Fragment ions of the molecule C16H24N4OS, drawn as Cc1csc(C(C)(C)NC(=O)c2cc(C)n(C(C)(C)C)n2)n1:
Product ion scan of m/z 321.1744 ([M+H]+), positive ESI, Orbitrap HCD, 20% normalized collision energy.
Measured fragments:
126.0661; 18 "C5H8N3O+"
140.0527; 100 "C7H10NS+"
182.1288; 17 "C9H16N3O+"
321.1744; 8 "C16H25N4OS+"
